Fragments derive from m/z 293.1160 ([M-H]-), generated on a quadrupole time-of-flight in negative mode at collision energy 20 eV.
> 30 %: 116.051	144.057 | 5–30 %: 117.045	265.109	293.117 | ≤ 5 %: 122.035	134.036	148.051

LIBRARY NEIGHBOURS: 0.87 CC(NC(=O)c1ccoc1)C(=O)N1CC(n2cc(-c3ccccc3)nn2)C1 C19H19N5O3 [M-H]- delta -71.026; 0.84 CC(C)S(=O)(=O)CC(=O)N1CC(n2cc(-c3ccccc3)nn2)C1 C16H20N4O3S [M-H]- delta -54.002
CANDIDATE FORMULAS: C17H17F3O (+0.4 ppm), C15H14N6O (+1.2 ppm), C13H24FO2PS (+4.8 ppm), C12H20F2N2O2S (+6.5 ppm); 32 CHNOPSFCl formulas within 10 ppm
FORMULA: C15H14N6O
FRAGMENTS: 148.051 C7H6N3O-, 144.057 C8H6N3-
RDBE: 12
SMILES: O=C(c1cc[nH]n1)N1CC(n2cc(-c3ccccc3)nn2)C1
